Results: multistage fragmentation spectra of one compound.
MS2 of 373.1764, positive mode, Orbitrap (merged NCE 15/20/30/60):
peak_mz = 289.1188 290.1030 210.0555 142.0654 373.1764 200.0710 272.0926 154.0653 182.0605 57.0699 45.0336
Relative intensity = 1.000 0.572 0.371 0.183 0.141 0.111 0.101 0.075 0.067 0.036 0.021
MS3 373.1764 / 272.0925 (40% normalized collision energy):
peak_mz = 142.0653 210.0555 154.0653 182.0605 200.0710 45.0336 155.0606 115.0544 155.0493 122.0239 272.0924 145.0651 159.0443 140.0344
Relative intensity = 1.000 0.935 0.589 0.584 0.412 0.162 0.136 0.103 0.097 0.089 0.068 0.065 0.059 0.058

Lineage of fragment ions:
C20H25N2O5+, minus C5H11NO gives C15H14NO4+
Question: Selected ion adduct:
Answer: [M+H]+
Question: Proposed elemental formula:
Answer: C20H24N2O5
Question: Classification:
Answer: Pyridines and derivatives / Pyridinecarboxylic acids and derivatives
Question: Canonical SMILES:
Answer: CC(C)CC(=O)NCCn1cc(C(=O)O)c(=O)cc1C(O)c1ccccc1
